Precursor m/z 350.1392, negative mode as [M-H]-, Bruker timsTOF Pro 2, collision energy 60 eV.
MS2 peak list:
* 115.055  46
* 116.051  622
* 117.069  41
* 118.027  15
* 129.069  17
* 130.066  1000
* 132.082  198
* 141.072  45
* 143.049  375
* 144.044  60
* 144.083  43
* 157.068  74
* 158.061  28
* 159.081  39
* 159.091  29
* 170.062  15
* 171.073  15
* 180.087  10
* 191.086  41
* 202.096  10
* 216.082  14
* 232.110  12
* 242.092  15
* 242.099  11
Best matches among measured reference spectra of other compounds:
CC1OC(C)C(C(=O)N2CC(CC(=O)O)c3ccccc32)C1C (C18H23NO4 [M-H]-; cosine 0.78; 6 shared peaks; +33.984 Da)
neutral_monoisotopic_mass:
351.1471
Top-ranked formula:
C21H21NO4
Determine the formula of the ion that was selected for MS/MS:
C21H20NO4-
Label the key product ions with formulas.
144.044 C9H6NO-; 143.049 C10H7O-; 132.082 C9H10N-; 130.066 C9H8N-; 116.051 C8H6N-
Best-matching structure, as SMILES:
O=C(O)CC1CN(C(=O)C2COCC2c2ccccc2)c2ccccc21
